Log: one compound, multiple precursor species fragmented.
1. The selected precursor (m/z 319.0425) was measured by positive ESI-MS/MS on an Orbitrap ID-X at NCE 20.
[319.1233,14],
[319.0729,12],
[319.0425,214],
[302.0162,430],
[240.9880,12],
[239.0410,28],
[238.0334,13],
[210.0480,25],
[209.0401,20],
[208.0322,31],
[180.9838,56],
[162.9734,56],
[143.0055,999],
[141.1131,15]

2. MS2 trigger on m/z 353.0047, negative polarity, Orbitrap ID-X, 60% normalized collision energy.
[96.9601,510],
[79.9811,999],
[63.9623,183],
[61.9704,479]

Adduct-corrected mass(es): 318.0352 from 319.0425 as [M+H]+; 318.0353 from 353.0047 as [M+Cl]-.
{"formula": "C11H12ClFN4O2S", "fragments": "from the [M+Cl]- precursor, 79.9811 H2NO2S-; 63.9623 O2S-; 61.9704 NOS-", "smiles": "NS(=O)(=O)CCc1cn(Cc2ccc(F)c(Cl)c2)nn1"}
